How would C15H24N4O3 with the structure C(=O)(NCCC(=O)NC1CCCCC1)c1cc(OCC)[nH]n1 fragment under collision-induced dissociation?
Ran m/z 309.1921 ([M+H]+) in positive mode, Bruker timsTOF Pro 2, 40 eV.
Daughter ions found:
```text
> 72.044 (I=36)
> 111.020 (I=157)
> 139.051 (I=1000)
> 154.123 (I=31)
> 156.077 (I=23)
> 168.078 (I=153)
```
CCS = 182.9
